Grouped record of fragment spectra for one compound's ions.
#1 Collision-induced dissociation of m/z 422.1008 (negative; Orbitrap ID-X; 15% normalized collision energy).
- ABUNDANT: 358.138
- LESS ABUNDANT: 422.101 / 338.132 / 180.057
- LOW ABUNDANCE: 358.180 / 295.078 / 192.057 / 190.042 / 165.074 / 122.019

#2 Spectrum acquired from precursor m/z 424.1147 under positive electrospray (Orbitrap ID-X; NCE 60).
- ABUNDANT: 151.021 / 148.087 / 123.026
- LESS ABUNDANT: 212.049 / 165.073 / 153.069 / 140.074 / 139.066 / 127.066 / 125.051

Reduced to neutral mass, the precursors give 423.1081 from 422.1008 as [M-H]-; 423.1074 from 424.1147 as [M+H]+.
Empirical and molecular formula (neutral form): C19H22FN3O3S2
Top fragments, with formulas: from the [M-H]- precursor, 358.138 C19H21FN3OS-, 338.132 C19H20N3OS-
Structure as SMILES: C(C)(C)Sc1ccc(CC(=O)Nc2cc3c(cc2F)N(C)S(=O)(=O)N3C)cc1
